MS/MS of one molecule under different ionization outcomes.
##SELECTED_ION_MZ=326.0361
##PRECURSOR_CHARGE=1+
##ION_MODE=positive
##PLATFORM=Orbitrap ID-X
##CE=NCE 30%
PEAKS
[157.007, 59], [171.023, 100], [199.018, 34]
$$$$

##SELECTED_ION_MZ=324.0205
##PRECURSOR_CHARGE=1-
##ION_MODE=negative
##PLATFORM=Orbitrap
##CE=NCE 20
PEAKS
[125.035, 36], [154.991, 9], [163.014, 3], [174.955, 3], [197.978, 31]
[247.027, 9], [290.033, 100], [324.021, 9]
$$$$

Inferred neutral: 325.0288 from 326.0361 as [M+H]+, 325.0278 from 324.0205 as [M-H]-
Neutral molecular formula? C13H12ClN3O3S. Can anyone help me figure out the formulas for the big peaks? from the [M+H]+ precursor, 171.023 C6H7N2O2S+; 157.007 C5H5N2O2S+. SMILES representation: c1cc(NC(=O)CSCc2cc(=O)[nH]c(=O)[nH]2)ccc1Cl.
